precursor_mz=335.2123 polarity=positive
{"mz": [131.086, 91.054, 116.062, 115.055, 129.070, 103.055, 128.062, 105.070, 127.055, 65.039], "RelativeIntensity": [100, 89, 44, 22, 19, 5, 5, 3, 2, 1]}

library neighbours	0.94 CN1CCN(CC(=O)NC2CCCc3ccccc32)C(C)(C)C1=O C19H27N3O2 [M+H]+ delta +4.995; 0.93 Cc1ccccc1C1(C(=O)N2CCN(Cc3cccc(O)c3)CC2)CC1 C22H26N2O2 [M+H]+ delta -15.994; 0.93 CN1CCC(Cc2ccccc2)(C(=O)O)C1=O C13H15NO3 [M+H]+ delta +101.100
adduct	[M+H]+
formula	C22H26N2O
fragments	131.086 C10H11+, 129.070 C10H9+, 116.062 C9H8+, 115.055 C9H7+, 91.054 C7H7+
diagnostic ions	91.054 = benzyl/tropylium
name	1-benzyl-4-({[(2,3-dihydro-1H-inden-5-yl)methyl]amino}methyl)pyrrolidin-2-one
smiles	c1(CNCC2CC(=O)N(Cc3ccccc3)C2)ccc2c(c1)CCC2
instrument	Bruker timsTOF Pro 2
collision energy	60 eV
ccs	180.8
